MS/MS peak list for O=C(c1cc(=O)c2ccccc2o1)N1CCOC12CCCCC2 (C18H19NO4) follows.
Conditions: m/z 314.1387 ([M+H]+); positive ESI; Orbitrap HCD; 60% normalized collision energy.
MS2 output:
strong (>30%): 216.0654 188.0705 172.0392 161.0595 121.0282 89.0384
medium (5-30%): 160.0517
